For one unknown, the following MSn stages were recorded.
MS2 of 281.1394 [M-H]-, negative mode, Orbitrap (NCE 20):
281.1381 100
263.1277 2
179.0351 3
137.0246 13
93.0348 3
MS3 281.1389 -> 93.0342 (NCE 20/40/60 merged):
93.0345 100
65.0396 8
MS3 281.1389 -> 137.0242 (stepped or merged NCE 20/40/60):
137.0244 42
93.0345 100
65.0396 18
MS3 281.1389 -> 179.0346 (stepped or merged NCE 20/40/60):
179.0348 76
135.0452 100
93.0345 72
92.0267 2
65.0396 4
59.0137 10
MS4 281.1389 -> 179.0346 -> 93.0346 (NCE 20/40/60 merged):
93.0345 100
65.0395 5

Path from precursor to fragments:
C15H21O5- -(C9H16O4)-> C6H5O-
C15H21O5- -(C8H16O2)-> C7H5O3-
C15H21O5- -(C6H14O)-> C9H7O4- -(C3H2O3)-> C6H5O-
Formula: C15H22O5
Smiles: C(CC(C)CO)CC(C)(O)c1ccc(C(=O)O)cc1O
Name: 12-Hydroxysydonic acid
Reported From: Penicillium citrinum, Penicillium aculeatum, among others
